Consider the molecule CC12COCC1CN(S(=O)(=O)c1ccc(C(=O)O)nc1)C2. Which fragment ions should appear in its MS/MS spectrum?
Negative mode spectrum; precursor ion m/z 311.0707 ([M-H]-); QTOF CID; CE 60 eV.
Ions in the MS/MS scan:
S (> 30 %): 63.963 [O2S-] 64.970 [HO2S-]
M (5–30 %): 96.082 [C6H10N-] 126.094 [C7H12NO-] 140.992 190.054 [C7H12NO3S-] 190.058 [C10H10N2S-] 190.062
Ion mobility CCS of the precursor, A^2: 176.3
